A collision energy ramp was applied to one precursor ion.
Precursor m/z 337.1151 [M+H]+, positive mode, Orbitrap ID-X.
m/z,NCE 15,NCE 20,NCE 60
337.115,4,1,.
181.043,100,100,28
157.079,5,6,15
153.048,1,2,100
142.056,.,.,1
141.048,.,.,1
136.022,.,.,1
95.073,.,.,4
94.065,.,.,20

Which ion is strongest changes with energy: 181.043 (C8H9N2OS+) at the low end, 153.048 (C7H9N2S+) at the high end.
Can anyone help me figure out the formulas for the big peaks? 181.043 C8H9N2OS+; 157.079 C7H13N2S+; 153.048 C7H9N2S+. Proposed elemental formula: C15H20N4OS2. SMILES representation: Cc1cc(C)nc(SCC(=O)Nc2nc(C(C)(C)C)cs2)n1.
